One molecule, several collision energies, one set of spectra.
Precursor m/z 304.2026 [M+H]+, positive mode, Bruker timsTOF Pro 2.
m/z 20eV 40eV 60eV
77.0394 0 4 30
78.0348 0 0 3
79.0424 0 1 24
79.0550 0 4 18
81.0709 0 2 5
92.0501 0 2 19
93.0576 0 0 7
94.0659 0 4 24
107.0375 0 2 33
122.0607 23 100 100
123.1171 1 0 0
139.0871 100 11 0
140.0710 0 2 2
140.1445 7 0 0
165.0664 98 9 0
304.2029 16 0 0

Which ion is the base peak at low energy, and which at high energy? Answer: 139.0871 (C7H11N2O+) and 122.0607 (C7H8NO+), respectively.
- Write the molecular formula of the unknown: C17H25N3O2
- Can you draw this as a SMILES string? COc1cccc(CNC(=O)NC2CC2C2CCCCC2)n1
